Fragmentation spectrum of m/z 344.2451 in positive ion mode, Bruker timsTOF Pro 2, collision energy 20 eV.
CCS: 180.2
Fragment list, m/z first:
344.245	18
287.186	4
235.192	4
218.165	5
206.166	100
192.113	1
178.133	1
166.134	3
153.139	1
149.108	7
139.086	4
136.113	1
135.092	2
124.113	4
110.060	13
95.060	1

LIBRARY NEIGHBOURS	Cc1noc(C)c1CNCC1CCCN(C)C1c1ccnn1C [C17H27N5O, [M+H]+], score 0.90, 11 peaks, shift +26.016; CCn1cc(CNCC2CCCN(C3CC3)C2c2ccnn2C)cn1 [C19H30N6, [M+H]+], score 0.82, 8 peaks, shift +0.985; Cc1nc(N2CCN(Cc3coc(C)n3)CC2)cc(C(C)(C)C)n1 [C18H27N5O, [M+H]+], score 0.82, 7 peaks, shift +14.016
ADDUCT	[M+H]+
NEUTRAL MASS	343.2372
FORMULA	C19H29N5O
FRAGMENTS	235.192 C13H23N4+, 218.165 C13H20N3+, 206.166 C12H20N3+, 149.108 C9H13N2+, 110.060 C6H8NO+
RDBE	8
SMILES	Cc1noc(C)c1CNCC1CCCN(C2CC2)C1c1ccnn1C
